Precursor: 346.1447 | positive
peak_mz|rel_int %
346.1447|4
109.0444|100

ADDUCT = [M+H]+
FORMULA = C19H20FNO4
DIAGNOSTIC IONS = 109.0444 = fluorobenzyl
GROUPS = amide; benzene ring; piperidine; aryl fluoride
SMILES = CC1CCN(C(=O)c2cc(=O)c(OCc3ccc(F)cc3)co2)CC1
INSTRUMENT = Orbitrap ID-X
COLLISION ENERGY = NCE 15
